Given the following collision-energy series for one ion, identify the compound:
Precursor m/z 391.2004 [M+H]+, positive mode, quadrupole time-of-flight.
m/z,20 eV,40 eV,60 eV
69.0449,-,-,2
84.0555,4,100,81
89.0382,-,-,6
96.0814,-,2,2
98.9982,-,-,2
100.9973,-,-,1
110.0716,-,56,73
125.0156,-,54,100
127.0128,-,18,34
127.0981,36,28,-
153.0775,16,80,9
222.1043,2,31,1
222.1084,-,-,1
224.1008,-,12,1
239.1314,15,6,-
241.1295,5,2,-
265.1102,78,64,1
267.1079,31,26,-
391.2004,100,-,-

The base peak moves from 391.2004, C19H28ClN6O+, at the lowest energy to 125.0156, C7H6Cl+, at the highest.
Question: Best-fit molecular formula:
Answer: C19H27ClN6O
Question: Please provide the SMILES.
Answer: CC(NC(=O)NCC1CCN(Cc2ccccc2Cl)CC1)c1nncn1C
